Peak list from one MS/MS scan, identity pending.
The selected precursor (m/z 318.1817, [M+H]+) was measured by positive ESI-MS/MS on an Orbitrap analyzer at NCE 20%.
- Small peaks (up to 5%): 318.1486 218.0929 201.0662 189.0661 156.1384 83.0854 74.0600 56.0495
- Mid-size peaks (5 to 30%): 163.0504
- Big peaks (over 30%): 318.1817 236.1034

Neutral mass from [M+H]+: 318.1817 - 1.0073 = 317.1744 Da.
Only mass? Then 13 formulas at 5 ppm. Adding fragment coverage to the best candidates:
C8H25FN7O3P +1.2 ppm, 85%
C17H23N3O3 +1.5 ppm, 100%
C15H25F2N3S +2.2 ppm, 67%
Evidence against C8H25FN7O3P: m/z 156.1384 is matched only by C9H18NO+ from C17H23N3O3.
Fragment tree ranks C17H23N3O3 first (+1.5 ppm, RDBE 8).
MS2 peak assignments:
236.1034 C11H14N3O3+, loss of C6H10
163.0504 C8H7N2O2+, loss of C9H17NO
74.0600 C3H8NO+, loss of C14H16N2O2
Substructure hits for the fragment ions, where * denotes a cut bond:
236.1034 *NCC(O)COc1ccc(-c2nnco2)cc1
163.0504 *Oc1ccc(-c2nnco2)cc1
74.0600 *CC(O)CN*
Here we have 1-(cyclohexylamino)-3-[4-(1,3,4-oxadiazol-2-yl)phenoxy]propan-2-ol, C17H23N3O3, whose SMILES is OC(CNC1CCCCC1)COc1ccc(-c2nnco2)cc1.
